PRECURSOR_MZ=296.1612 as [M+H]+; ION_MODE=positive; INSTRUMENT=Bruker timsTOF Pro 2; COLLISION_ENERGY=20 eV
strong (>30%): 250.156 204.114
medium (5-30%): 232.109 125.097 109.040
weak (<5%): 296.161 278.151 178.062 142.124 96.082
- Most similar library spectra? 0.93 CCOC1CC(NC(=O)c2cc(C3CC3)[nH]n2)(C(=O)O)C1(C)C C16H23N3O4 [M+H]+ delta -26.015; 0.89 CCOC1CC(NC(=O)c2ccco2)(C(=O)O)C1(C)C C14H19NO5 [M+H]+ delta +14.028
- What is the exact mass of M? 295.1532
- Candidate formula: C14H21N3O4
- Formula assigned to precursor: C14H22N3O4+
- Which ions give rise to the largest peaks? 278.151 C14H20N3O3+; 250.156 C13H20N3O2+; 232.109 C12H14N3O2+; 204.114 C11H14N3O+; 178.062 C8H8N3O2+; 125.097 C8H13O+; 109.040 C5H5N2O+; 96.082 C6H10N+
- What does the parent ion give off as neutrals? H2O (water) to 278.151; CH2O2 (formic acid (or H2O + CO)) to 250.156
- Structural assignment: CCOC1CC(NC(=O)c2cc(C)[nH]n2)(C(=O)O)C1(C)C
